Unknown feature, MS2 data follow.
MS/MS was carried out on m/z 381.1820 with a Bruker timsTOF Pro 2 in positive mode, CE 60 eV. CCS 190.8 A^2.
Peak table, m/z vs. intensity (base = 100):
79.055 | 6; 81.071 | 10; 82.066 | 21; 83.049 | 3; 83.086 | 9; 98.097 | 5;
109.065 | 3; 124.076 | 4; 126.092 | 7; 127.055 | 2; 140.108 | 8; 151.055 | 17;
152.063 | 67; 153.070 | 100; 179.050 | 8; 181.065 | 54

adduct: [M+H]+
formula: C22H24N2O4
name: 2'-{4-[(methylcarbamoyl)methyl]piperidine-1-carbonyl}-[1,1'-biphenyl]-2-carboxylic acid
smiles: C(=O)(c1ccccc1-c1ccccc1C(=O)O)N1CCC(CC(=O)NC)CC1
